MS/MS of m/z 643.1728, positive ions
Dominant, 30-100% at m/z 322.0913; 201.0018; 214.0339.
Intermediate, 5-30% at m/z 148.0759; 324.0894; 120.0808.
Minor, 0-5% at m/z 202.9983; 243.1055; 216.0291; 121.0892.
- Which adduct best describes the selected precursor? [2M+H]+
- Neutral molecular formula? C16H16FNO3S
- Write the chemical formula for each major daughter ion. 322.0913 C16H17FNO3S+; 201.0018 C8H6FO3S+; 148.0759 C9H10NO+; 120.0808 C8H10N+
- Canonical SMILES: Cc1cccc(N(C)C(=O)c2cc(S(C)(=O)=O)ccc2F)c1
- Instrument: Bruker timsTOF Pro 2
- Which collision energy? 60 eV
- CCS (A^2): 232.3
